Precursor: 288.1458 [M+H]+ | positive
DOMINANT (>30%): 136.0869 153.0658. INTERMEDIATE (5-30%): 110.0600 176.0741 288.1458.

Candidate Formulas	C14H17N5O2 (+1.0 ppm), C9H20F3N5S (-2.2 ppm), C14H25NOS2 (+2.7 ppm), C11H18FN5O3 (-2.9 ppm); 9 CHNOPSFCl formulas within 5 ppm
Formula	C14H17N5O2
Smiles	CCn1cc(CNc2ncnc3c2CCC3)c(=O)[nH]c1=O
Instrument	Orbitrap ID-X
Collision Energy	30% (normalized)
